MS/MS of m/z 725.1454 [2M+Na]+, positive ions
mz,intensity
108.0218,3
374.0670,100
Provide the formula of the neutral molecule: C16H17NO6S
Major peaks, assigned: 374.0670 C16H17NNaO6S+
SMILES: COc1ccc(OC)c(S(=O)(=O)Nc2cccc(C(=O)O)c2C)c1
Instrument: Bruker timsTOF Pro 2
Energy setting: 20 eV
Collision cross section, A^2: 247.0
